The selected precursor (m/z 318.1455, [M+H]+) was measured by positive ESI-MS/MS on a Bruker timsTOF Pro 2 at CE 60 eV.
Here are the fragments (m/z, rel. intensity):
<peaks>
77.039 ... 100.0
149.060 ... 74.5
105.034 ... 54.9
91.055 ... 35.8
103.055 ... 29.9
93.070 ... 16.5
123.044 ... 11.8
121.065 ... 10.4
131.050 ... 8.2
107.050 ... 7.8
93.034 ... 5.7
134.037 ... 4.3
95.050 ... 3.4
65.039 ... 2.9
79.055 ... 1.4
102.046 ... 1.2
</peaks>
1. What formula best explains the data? C16H19N3O4
2. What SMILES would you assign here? CCN(Cc1cccc2c1OCCO2)C(=O)Nc1cc(C)on1
